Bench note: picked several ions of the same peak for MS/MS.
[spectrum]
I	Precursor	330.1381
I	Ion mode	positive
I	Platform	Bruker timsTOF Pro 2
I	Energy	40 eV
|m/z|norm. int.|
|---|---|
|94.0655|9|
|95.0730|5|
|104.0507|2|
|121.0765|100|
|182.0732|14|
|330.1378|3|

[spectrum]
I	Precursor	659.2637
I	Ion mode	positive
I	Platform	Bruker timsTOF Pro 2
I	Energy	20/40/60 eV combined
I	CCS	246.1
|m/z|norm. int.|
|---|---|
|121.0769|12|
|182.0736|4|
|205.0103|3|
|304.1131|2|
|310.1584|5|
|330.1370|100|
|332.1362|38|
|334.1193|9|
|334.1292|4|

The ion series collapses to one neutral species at 329.1308 from 330.1381 as [M+H]+; 329.1282 from 659.2637 as [2M+H]+.
Which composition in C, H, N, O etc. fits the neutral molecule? C18H20ClN3O. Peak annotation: from the [M+H]+ precursor, 182.0732 C10H13ClN+, 121.0765 C7H9N2+, 95.0730 C6H9N+, 94.0655 C6H8N+. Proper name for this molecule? N-{1-[(3-chlorophenyl)methyl]cyclopropyl}-4,5,6,7-tetrahydro-1H-indazole-4-carboxamide. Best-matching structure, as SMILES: N(C(=O)C1CCCc2[nH]ncc21)C1(Cc2cccc(Cl)c2)CC1.
